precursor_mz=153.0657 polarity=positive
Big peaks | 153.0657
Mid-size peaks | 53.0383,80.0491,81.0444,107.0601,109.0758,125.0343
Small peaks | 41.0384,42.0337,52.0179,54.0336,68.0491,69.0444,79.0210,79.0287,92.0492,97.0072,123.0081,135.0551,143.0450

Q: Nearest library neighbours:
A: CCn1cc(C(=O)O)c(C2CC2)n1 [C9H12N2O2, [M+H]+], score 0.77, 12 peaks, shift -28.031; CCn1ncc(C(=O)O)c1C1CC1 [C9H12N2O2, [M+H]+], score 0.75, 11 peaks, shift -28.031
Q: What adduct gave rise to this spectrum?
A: [M+H]+
Q: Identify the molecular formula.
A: C7H8N2O2
Q: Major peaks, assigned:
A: 125.0343 C5H5N2O2+, 109.0758 C6H9N2+, 107.0601 C6H7N2+, 81.0444 C4H5N2+
Q: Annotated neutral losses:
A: C2H4 (ethylene) to 125.0343; CO2 (carbon dioxide) to 109.0758; CH2O2 (formic acid (or H2O + CO)) to 107.0601
Q: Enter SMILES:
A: O=C(O)c1cnc2n1CCC2
Q: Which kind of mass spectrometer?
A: Orbitrap ID-X
Q: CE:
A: NCE 20/60 merged
